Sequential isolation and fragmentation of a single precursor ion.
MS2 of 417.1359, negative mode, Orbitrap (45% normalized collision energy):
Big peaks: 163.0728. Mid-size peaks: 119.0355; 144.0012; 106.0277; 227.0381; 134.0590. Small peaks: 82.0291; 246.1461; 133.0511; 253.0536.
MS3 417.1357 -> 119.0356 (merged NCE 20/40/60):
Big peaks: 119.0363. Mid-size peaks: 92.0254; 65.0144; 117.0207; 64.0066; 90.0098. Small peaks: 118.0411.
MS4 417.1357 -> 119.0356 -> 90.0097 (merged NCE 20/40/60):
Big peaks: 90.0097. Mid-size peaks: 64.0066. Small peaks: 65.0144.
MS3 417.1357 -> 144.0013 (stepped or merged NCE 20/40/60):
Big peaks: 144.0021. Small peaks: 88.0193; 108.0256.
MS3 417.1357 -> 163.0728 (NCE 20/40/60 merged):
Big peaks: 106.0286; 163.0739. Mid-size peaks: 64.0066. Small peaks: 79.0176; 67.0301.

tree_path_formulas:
C18H19ClFN8O- -(C13H16ClFN4O)-> C5H3N4- -(CH3N)-> C4N3-
C18H19ClFN8O- -(C12H15N7O)-> C6H4ClFN-
C18H19ClFN8O- -(C12H12ClFN2O)-> C6H7N6-
- Ionized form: [M-H]-
- Molecular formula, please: C18H20ClFN8O
- What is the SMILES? CCn1nnc2c(N3CCN(CC(=O)Nc4ccc(F)c(Cl)c4)CC3)ncnc21
